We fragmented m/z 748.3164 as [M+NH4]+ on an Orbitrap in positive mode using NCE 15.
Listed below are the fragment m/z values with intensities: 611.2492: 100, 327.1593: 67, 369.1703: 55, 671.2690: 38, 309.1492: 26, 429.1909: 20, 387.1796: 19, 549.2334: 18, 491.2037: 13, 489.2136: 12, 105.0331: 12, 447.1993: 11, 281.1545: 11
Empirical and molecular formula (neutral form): C37H46O15. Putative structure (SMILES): C=C1C(OC(C)=O)C(OC(=O)c2ccccc2)C(OC(C)=O)C(C)(C)C2OC(O)(C(C)C2=O)C2(OC(C)=O)CC(C)C(OC(C)=O)C2C1OC(C)=O. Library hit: Kansuinin A.
